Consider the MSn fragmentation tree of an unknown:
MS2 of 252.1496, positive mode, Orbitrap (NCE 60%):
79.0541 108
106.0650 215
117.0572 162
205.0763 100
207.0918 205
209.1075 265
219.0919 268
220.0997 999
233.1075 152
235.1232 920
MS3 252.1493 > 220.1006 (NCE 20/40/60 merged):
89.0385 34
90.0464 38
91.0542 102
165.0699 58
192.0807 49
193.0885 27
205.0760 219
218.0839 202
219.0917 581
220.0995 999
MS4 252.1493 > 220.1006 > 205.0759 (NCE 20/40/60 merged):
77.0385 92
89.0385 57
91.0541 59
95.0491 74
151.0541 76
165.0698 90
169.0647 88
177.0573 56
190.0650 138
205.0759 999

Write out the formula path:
C16H18N3+ -(CH6N)-> C15H12N2+ -(CH3)-> C14H9N2+
Q: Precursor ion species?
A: [M+H]+
Q: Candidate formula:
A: C16H17N3
Q: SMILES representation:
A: Cc1cccc2nc(C(C)N)n(-c3ccccc3)c12
Q: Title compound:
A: (R)-1-(7-METHYL-1-PHENYL-1H-BENZO[D]IMIDAZOL-2-YL)ETHANAMINE
